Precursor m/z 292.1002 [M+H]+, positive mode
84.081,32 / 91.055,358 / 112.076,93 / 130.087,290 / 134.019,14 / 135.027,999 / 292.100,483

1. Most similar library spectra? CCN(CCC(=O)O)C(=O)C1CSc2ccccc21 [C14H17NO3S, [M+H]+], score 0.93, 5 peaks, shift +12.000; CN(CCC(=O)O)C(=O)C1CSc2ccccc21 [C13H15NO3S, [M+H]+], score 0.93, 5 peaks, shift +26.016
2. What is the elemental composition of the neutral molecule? C15H17NO3S
3. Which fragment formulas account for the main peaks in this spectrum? 135.027 C8H7S+, 130.087 C6H12NO2+, 91.055 C7H7+
4. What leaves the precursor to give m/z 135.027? C7H11NO3
5. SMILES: O=C(O)C1CCN(C(=O)C2CSc3ccccc32)CC1
6. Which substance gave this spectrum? 1-(2,3-dihydro-1-benzothiophene-3-carbonyl)piperidine-4-carboxylic acid
7. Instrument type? Bruker timsTOF Pro 2
8. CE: 20/40/60 eV combined
9. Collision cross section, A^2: 163.9
